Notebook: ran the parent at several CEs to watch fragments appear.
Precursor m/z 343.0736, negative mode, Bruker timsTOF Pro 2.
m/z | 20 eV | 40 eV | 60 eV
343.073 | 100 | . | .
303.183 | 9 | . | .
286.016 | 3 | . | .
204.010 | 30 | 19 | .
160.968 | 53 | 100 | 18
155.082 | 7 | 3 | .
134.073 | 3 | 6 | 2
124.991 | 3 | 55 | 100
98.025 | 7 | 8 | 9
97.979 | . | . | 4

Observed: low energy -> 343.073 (C14H17Cl2N4O2-) base peak; high energy -> 124.991 (C5H2ClN2-) base peak.
Adduct	[M-H]-
Formula	C14H18Cl2N4O2
Smiles	CCN1CC(C(=O)NCCNc2ncc(Cl)cc2Cl)CC1=O
